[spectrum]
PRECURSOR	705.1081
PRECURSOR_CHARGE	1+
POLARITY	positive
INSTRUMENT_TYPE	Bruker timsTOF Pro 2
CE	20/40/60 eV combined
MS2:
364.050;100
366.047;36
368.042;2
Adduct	[2M+Na]+
Neutral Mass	341.0601
Formula	C14H16ClN3O3S
